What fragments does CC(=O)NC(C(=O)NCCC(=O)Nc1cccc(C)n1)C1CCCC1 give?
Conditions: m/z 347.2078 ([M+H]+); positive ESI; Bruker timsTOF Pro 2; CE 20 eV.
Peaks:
98.097 2
109.077 13
140.108 23
163.087 40
168.103 4
180.114 30
239.140 13
305.197 2
347.209 100
